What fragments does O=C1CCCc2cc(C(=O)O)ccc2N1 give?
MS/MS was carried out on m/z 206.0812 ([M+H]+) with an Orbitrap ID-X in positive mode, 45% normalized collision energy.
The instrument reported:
106.065 15 C7H8N+
115.054 9 C9H7+
117.070 23 C9H9+
118.065 14 C8H8N+
127.054 4 C10H7+
132.081 5 C9H10N+
142.065 10 C10H8N+
143.073 55 C10H9N+
144.081 100 C10H10N+
145.065 26 C10H9O+
150.055 48 C8H8NO2+
160.075 13 C10H10NO+
170.060 15 C11H8NO+
188.070 40 C11H10NO2+
